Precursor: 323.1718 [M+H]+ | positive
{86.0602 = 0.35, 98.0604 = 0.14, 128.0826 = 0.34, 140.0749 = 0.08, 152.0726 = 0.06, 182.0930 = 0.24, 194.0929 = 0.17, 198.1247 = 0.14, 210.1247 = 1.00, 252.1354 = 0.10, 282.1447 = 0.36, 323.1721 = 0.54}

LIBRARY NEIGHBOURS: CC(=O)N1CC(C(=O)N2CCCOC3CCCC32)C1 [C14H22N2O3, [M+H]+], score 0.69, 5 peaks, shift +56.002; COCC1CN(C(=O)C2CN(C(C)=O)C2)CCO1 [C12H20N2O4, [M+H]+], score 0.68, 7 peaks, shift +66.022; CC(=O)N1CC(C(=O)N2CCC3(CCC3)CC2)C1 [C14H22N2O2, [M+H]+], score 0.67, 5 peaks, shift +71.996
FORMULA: C15H22N4O4
SMILES: c1(C2CN(C(=O)C3CN(C(C)=O)C3)CCO2)noc(C(C)C)n1
INSTRUMENT: Bruker timsTOF Pro 2
COLLISION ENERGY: stepped 20/40/60 eV
CCS: 179.9
